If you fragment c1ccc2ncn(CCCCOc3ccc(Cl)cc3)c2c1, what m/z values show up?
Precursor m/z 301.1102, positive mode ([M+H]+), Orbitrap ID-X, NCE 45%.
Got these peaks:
m/z	intensità	assegnazione
301.1104	2	C17H18ClN2O+
183.0571	6	C10H12ClO+
173.1073	23	C11H13N2+
145.0759	5	C9H9N2+
141.0100	100	C7H6ClO+
139.0056	3
129.0100	4	C6H6ClO+
119.0602	16	C7H7N2+
118.0524	6	C7H6N2+
113.0151	19	C6H6Cl+
95.0490	3	C6H7O+
55.0541	19	C4H7+
